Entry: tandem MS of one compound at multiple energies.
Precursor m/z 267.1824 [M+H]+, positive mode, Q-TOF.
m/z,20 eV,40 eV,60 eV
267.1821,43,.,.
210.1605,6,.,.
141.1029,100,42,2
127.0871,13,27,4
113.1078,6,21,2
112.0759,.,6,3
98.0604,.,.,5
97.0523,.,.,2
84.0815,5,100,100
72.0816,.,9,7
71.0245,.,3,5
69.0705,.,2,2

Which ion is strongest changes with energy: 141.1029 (C7H13N2O+) at the low end, 84.0815 (C5H10N+) at the high end.
Question: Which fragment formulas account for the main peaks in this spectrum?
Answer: 141.1029 C7H13N2O+; 127.0871 C6H11N2O+; 113.1078 C6H13N2+; 84.0815 C5H10N+
Question: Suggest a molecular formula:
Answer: C13H22N4O2
Question: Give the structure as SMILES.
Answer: CC(C)(C)c1nnc(CNC2C(=O)NCC2(C)C)o1
